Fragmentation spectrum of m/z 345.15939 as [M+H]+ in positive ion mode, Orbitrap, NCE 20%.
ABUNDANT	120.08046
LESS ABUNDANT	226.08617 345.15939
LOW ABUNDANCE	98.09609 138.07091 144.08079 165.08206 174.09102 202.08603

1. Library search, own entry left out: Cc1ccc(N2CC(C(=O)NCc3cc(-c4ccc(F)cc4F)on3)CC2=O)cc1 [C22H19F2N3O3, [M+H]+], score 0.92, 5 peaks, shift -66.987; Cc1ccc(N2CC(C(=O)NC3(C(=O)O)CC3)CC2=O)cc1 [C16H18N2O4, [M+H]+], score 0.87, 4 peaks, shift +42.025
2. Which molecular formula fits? C22H20N2O2
3. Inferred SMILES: c1c(NC(=O)C2CC(=O)N(c3ccccc3C)C2)ccc2ccccc12
